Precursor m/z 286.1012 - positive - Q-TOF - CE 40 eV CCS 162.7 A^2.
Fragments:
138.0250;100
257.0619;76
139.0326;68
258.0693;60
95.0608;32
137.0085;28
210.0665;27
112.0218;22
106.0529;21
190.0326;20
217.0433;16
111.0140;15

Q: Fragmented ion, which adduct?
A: [M+H]+
Q: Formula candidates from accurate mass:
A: C9H14F3N3O4 (+1.0 ppm), C15H15N3OS (+1.2 ppm), C7H19N5O3S2 (+3.5 ppm), C10H10F3N7 (-3.7 ppm), C17H16ClNO (+6.6 ppm); 30 CHNOPSFCl formulas within 10 ppm
Q: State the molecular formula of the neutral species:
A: C15H15N3OS
Q: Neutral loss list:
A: C2H4 (ethylene) to 258.0693
Q: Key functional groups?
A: benzene ring; pyrazole; thiazole
Q: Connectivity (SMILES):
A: c1c(-c2csc(-c3ccccc3OCC)n2)cnn1C
